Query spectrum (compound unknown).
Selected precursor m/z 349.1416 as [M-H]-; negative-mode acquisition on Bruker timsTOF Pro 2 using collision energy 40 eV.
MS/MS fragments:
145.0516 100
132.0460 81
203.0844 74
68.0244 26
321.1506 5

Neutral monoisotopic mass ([M-H]-): 349.1416 + 1.0073 = 350.1489 Da
My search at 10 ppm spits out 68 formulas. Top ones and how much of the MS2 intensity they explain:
C18H18N6O2 -0.7 ppm, 100%
C15H19FN6O3 -4.0 ppm, 100%
C16H23N4O3P -5.4 ppm, 100%
Fragment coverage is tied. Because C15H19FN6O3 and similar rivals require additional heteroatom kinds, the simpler C18H18N6O2 is chosen (-0.7 ppm; RDBE 13).
Taking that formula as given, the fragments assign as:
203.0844 C11H11N2O2-, loss of C7H6N4
145.0516 C7H5N4-, loss of C11H12N2O2
132.0460 C8H6NO-, loss of C10H11N5O
68.0244 C2H2N3-, loss of C16H15N3O2
Observed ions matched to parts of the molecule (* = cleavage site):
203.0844 *C(=O)Nc1cc(C(=O)NCC)ccc1C
145.0516 *c1ccc(-n2cncn2)nc1
68.0244 *n1cncn1
Answer: C18H18N6O2, CCNC(=O)c1ccc(C)c(NC(=O)c2ccc(-n3cncn3)nc2)c1
